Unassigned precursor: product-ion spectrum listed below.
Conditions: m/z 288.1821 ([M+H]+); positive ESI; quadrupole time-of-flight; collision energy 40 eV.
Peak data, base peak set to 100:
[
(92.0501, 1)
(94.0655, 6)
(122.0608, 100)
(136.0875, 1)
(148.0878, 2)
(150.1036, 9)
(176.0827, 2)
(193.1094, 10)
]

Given [M+H]+, one obtains M = 288.1821 - 1.0073 = 287.1748 Da.
Within 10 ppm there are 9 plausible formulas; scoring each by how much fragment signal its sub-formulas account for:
C7H23ClFN9 -0.3 ppm, 92%
C15H21N5O +0.7 ppm, 100%
C12H22FN5O2 -3.2 ppm, 100%
C13H26N3O2P -5.0 ppm, 100%
C9H23F2N5O3 -7.2 ppm, 84%
Result: C15H21N5O (+0.7 ppm, RDBE 8). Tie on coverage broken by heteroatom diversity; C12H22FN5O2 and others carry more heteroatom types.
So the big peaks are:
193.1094 C9H13N4O+, loss of C6H9N
150.1036 C8H12N3+, loss of C7H10N2O
122.0608 C7H8NO+, loss of C8H14N4
94.0655 C6H8N+, loss of C9H14N4O
Hence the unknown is Cc1nc(C2CCCCN2C(=O)c2ccc(C)n2C)n[nH]1, corresponding to C15H21N5O.
